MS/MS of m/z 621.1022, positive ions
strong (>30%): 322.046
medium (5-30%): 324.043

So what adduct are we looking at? [2M+Na]+
Formula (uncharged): C13H14ClNO5
Instrument: Bruker timsTOF Pro 2
Collision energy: 20 eV
CCS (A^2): 225.1
